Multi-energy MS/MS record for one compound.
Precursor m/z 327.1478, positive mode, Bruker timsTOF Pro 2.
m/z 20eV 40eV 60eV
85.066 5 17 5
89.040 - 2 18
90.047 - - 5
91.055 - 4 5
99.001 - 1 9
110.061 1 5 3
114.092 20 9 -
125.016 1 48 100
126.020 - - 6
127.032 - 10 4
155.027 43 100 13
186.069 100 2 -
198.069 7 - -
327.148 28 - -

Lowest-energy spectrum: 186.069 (C9H13ClNO+) on top. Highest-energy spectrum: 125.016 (C7H6Cl+) on top.
Give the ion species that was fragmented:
[M+H]+
Which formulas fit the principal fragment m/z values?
186.069 C9H13ClNO+; 155.027 C8H8ClO+; 127.032 C7H8Cl+; 125.016 C7H6Cl+; 114.092 C6H12NO+; 89.040 C7H5+; 85.066 C5H9O+
MolecularFormula:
C16H23ClN2O3
Structure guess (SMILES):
COc1ccc(Cl)cc1CN(C)C(=O)C1(OC)CCNCC1
